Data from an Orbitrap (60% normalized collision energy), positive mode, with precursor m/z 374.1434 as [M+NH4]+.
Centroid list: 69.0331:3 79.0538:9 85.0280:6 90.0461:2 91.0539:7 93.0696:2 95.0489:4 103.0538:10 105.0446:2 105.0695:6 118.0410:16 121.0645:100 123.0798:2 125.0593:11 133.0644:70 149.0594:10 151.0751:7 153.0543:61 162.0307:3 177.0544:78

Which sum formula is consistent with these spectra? C16H20O9
Structure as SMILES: COc1ccc(C=CC(=O)O)c(OC2OC(CO)C(O)C(O)C2O)c1
